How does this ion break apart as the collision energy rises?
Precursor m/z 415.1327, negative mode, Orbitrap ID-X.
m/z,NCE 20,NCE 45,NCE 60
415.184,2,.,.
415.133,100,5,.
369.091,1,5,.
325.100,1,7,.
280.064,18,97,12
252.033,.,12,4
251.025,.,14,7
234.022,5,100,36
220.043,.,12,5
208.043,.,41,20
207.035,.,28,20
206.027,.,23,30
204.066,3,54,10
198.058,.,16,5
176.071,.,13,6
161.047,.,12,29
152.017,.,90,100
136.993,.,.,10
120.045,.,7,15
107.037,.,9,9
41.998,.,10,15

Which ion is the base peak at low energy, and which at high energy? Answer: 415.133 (C21H23N2O5S-) and 152.017 (C7H6NOS-), respectively.
Adduct: [M-H]-. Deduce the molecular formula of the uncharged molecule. C21H24N2O5S. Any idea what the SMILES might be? CCOC(=O)c1cc(CC)sc1NC(=O)C1CC(=O)N(c2ccc(OC)cc2)C1.
